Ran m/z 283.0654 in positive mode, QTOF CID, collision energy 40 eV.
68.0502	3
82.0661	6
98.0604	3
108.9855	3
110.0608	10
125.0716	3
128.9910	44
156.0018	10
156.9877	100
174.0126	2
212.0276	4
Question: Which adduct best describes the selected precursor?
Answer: [M+H]+
Question: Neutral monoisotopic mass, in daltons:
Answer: 282.0571
Question: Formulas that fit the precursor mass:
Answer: C11H17ClFO3P (-2.4 ppm), C10H15FO6S (+2.8 ppm), C13H12ClFN2O2 (+3.5 ppm), C11H8F2N4O3 (+5.9 ppm); 46 CHNOPSFCl formulas within 10 ppm
Question: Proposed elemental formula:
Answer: C13H12ClFN2O2
Question: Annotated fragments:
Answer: 156.0018 C7H4ClFN+; 128.9910 C6H3ClF+; 82.0661 C5H8N+
Question: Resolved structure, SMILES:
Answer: Cc1noc(C)c1CNC(=O)c1ccc(Cl)c(F)c1
